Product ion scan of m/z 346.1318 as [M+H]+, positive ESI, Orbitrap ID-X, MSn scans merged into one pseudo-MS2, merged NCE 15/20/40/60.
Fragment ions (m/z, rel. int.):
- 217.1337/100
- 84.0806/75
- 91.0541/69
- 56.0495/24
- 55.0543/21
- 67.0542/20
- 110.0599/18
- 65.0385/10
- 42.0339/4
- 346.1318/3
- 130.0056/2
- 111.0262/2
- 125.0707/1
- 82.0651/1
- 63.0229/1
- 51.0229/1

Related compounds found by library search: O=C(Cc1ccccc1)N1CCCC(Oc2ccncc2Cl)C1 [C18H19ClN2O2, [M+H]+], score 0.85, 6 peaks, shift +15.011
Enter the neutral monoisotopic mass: 345.1244
Possible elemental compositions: C18H20ClN3O2 (+0.3 ppm), C16H16FN5O3 (+2.3 ppm), C16H24FNO2S2 (+3.7 ppm); 31 CHNOPSFCl formulas within 5 ppm
Best-fit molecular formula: C18H20ClN3O2
Annotate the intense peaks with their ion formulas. 217.1337 C13H17N2O+, 91.0541 C7H7+, 84.0806 C5H10N+, 56.0495 C3H6N+, 55.0543 C4H7+
Telltale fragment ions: 91.0541 = benzyl/tropylium, 84.0806 = tetrahydropyridinium (piperidine type)
Predicted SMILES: O=C(NCc1ccccc1)N1CCC(Oc2ncccc2Cl)CC1
